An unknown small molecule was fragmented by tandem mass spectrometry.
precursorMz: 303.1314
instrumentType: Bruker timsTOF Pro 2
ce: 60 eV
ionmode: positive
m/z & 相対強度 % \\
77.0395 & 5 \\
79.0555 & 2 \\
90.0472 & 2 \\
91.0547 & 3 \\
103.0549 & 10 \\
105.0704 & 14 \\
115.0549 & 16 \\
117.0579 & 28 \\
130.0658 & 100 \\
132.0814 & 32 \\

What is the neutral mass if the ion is [M+H]+? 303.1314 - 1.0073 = 302.1241 Da.
Mass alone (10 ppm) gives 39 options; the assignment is C17H16F2N2O, error +3.5 ppm, RDBE 10.
Main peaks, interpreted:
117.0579 C8H7N+, loss of C9H10F2NO
105.0704 C8H9+, loss of C9H8F2N2O
91.0547 C7H7+, loss of C10H10F2N2O; benzyl/tropylium
Substructure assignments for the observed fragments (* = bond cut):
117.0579 *Cc1ccccc1CN*
105.0704 *Cc1ccccc1C*
Record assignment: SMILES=O=C(Nc1cccc(C(F)F)c1)C1Cc2ccccc2CN1; formula=C17H16F2N2O
